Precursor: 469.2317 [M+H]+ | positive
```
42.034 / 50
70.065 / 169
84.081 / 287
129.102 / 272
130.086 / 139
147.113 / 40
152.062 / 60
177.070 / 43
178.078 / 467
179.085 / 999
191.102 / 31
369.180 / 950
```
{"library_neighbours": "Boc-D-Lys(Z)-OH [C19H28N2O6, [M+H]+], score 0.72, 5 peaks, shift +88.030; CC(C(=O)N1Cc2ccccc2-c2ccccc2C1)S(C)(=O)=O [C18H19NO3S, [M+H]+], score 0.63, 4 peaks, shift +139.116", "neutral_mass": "468.2260", "candidate_formulas": "C26H35ClF2O3 (+0.3 ppm), C20H33N6O5P (-1.2 ppm), C26H32N2O6 (-3.4 ppm), C24H32ClF3N4 (-5.0 ppm); 88 CHNOPSFCl formulas within 5 ppm", "formula": "C26H32N2O6", "precursor_ion": "C26H33N2O6+", "fragments": "369.180 C21H25N2O4+, 179.085 C14H11+, 178.078 C14H10+, 152.062 C12H8+, 130.086 C6H12NO2+, 129.102 C6H13N2O+, 84.081 C5H10N+, 70.065 C4H8N+", "class": "Benzenoids / Fluorenes", "name": "Fmoc-N-Me-Orn(Boc)-OH", "smiles": "CN(C(=O)OCC1c2ccccc2-c2ccccc21)C(CCCNC(=O)OC(C)(C)C)C(=O)O", "instrument": "Orbitrap ID-X, MSn scans merged into one pseudo-MS2", "collision_energy": "stepped or merged NCE 15/20/40/60"}
